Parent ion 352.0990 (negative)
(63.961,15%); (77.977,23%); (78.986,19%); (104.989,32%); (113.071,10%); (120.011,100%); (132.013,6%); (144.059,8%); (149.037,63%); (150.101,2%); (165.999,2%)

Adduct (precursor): [M+HCOO]-
Empirical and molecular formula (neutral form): C11H21N3O3S2
Which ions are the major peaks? 132.013 C4H6NO2S-; 120.011 C3H6NO2S-; 113.071 C5H9N2O-; 104.989 C2H3NO2S-; 78.986 CH3O2S-; 77.977 CH2O2S-; 63.961 O2S-
Elucidated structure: CC(=C)CNC(=O)NCCS(=O)(=O)N1CCSCC1
What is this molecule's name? 3-(2-methylprop-2-en-1-yl)-1-[2-(thiomorpholine-4-sulfonyl)ethyl]urea
MS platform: Bruker timsTOF Pro 2
CE: 60 eV
CCS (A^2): 186.8
